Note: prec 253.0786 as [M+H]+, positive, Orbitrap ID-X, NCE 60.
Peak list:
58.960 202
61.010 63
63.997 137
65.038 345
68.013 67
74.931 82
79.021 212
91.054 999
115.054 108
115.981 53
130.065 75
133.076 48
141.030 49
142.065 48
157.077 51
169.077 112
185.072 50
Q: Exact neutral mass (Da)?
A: 252.0710
Q: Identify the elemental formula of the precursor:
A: C12H11F2N2O2+
Q: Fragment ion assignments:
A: 169.077 C11H9N2+, 142.065 C10H8N+, 91.054 C7H7+
Q: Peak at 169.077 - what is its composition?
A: C11H9N2+
Q: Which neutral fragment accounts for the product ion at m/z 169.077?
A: CH2F2O2
Q: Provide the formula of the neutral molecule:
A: C12H10F2N2O2
Q: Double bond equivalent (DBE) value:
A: 8
Q: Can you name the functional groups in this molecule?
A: carboxylic acid; benzene ring; pyrazole
Q: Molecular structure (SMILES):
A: n1(-c2ccccc2C)ncc(C(=O)O)c1C(F)F
Q: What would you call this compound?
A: 5-(difluoromethyl)-1-(2-methylphenyl)-1H-pyrazole-4-carboxylic acid
